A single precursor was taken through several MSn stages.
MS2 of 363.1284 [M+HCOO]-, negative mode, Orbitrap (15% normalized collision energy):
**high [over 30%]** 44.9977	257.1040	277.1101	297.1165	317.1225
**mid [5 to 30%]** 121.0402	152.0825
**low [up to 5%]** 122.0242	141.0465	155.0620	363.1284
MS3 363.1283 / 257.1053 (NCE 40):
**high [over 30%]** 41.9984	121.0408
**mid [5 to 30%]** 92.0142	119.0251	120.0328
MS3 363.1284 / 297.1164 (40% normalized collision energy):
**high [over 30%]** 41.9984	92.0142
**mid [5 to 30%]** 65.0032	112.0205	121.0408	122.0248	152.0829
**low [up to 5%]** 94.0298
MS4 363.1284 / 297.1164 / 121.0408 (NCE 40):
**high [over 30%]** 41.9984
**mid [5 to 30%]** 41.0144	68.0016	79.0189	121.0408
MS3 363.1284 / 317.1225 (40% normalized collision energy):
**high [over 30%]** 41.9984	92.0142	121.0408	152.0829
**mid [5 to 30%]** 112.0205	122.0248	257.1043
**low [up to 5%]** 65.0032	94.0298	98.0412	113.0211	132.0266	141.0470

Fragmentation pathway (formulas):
C14H18F3N4O4-, minus CH3FO2 gives C13H15F2N4O2-, minus C7H10F2N2O gives C6H5N2O-
C14H18F3N4O4-, minus CH2O2 gives C13H16F3N4O2-
{"formula": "C13H17F3N4O2", "smiles": "CC(C(=O)N1CC(C(N)=O)C(C(F)(F)F)C1)c1cnn(C)c1"}
